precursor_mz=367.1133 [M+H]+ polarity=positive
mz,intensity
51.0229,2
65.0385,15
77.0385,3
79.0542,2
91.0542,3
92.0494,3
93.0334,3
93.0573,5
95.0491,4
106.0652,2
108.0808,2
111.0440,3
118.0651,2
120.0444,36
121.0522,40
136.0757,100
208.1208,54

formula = C17H19FN2O4S
diagnostic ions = 77.0385 = phenyl
smiles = CCNC(=O)CN(c1ccccc1OC)S(=O)(=O)c1ccc(F)cc1
instrument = Orbitrap ID-X, MSn scans merged into one pseudo-MS2
collision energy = NCE 15/20/40/60 merged
